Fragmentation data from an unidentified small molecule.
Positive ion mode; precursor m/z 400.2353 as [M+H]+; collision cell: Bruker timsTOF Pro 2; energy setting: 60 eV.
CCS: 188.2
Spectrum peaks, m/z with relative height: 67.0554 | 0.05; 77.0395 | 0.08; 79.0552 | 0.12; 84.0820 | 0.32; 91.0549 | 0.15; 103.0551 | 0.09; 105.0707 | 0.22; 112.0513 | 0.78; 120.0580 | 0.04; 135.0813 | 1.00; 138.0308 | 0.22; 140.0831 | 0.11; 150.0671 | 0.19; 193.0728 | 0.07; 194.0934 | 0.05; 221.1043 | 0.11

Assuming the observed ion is [M+H]+, M is 400.2353 - 1.0073 = 399.2280 Da.
Taking C21H29N5O3 from the 53 candidates at 10 ppm (+2.5 ppm error, RDBE 10).
Diagnostic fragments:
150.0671 C7H8N3O+, loss of C14H22N2O2
135.0813 C9H11O+, loss of C12H19N5O2
112.0513 C4H6N3O+, loss of C17H24N2O2
105.0707 C8H9+, loss of C13H21N5O3
84.0820 C5H10N+, loss of C16H20N4O3; tetrahydropyridinium (piperidine type)
Annotation: CCOc1cc(NC2CCN(C(=O)NCc3cc(C)cc(OC)c3)CC2)ncn1, C21H29N5O3
